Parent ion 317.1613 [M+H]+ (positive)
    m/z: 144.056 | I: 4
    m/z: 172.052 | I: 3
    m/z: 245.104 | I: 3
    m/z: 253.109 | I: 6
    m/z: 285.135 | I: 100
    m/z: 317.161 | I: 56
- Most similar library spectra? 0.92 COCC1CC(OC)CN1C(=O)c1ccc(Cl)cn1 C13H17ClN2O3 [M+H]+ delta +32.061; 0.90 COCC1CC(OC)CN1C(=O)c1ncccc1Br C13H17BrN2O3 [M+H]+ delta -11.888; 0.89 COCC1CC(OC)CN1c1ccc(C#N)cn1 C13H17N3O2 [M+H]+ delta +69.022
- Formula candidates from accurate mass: C11H23F3N4OS (-1.4 ppm), C16H20N4O3 (+1.5 ppm), C11H20F4N4O2 (+5.6 ppm), C9H25FN6OS2 (+7.9 ppm), C9H25N4O6P (+9.0 ppm); 36 CHNOPSFCl formulas within 10 ppm
- What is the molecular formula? C16H20N4O3
- Parent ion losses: CH4O (methanol) to 285.135
- What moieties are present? amide, methoxy, pyridine, pyrrolidine, pyrazole
- Which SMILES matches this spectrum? COCC1CC(OC)CN1C(=O)c1cc(-n2cccn2)ccn1
- Compound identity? 2-[(2S,4S)-4-methoxy-2-(methoxymethyl)pyrrolidine-1-carbonyl]-4-(1H-pyrazol-1-yl)pyridine
- Which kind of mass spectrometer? Bruker timsTOF Pro 2
- Energy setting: 20 eV
- Collision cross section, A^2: 173.7
